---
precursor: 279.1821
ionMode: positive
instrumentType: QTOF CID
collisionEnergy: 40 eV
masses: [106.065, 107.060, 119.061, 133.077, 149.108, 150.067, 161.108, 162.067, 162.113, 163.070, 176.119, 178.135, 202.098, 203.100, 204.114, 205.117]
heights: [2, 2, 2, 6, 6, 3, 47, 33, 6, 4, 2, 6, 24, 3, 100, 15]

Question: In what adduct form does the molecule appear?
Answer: [M+H]+
Question: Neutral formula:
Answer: C14H22N4O2
Question: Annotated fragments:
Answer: 204.114 C11H14N3O+, 202.098 C11H12N3O+, 178.135 C10H16N3+, 162.067 C8H8N3O+, 161.108 C10H13N2+, 149.108 C9H13N2+, 133.077 C8H9N2+
Question: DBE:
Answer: 6
Question: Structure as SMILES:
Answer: CC(O)CNC(=O)NCc1ccc(N2CCCC2)nc1
